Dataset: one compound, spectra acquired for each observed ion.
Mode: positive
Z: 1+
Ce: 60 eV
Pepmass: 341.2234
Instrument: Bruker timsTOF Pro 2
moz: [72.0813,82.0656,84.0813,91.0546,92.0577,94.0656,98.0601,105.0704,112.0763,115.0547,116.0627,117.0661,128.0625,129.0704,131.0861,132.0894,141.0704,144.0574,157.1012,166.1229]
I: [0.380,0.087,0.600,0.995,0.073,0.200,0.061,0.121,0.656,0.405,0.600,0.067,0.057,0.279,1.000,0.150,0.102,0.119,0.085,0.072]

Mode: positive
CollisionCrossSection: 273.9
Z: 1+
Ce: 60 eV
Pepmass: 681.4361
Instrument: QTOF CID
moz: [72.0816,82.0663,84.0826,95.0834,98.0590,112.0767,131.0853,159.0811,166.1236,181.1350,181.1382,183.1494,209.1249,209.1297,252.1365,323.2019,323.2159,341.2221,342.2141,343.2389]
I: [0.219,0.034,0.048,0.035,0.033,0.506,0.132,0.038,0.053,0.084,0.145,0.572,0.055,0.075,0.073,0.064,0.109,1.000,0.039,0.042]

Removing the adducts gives 340.2161 from 341.2234 as [M+H]+, 340.2144 from 681.4361 as [2M+H]+.
Formula	C21H28N2O2
Fragments	from the [2M+H]+ precursor, 341.2221 C21H29N2O2+; 183.1494 C10H19N2O+; 131.0853 C10H11+; 112.0767 C6H10NO+; 72.0816 C4H10N+
Smiles	Cc1ccc(C=CCC(=O)N2CCC(C(=O)N3CCCC3)CC2)cc1
